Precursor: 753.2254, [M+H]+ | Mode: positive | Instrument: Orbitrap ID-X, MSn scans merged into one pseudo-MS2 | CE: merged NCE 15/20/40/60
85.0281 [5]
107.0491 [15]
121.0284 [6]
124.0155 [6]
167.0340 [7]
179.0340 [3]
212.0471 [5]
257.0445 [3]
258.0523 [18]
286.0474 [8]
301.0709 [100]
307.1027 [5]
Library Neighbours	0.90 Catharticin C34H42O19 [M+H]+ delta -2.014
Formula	C34H40O19
Precursor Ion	C34H41O19+
Fragments	301.0709 C16H13O6+; 286.0474 C15H10O6+; 258.0523 C14H10O5+; 167.0340 C8H7O4+; 107.0491 C7H7O+
Rdbe	15
Groups	carboxylic acid, ester, phenol, alcohol, methoxy, glycoside, benzene ring
Smiles	COc1cc(O)c2c(=O)c(OC3OC(COC(=O)CC(C)(O)CC(=O)O)C(OC4OC(C)C(O)C(O)C4O)C(O)C3O)c(-c3ccc(O)cc3)oc2c1
